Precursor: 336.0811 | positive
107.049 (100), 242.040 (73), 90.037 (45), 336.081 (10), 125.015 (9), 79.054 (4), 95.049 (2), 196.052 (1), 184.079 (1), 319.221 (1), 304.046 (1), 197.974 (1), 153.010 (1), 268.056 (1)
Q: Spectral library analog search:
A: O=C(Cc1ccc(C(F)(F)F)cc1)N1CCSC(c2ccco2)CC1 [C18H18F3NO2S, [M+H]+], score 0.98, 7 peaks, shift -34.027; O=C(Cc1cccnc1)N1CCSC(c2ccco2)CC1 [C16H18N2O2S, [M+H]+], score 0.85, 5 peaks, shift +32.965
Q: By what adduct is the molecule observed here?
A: [M+H]+
Q: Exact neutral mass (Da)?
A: 335.0747
Q: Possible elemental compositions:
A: C9H14ClN7O5 (-2.0 ppm), C17H18ClNO2S (-2.5 ppm), C8H17ClF2N5O3P (+3.8 ppm); 46 CHNOPSFCl formulas within 5 ppm
Q: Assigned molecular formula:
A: C17H18ClNO2S
Q: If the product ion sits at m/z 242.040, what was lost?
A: C6H6O
Q: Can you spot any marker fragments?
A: 125.015 = chlorobenzyl
Q: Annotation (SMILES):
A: O=C(Cc1ccccc1Cl)N1CCSC(c2ccco2)CC1
Q: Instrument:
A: Orbitrap ID-X
Q: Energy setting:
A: NCE 20
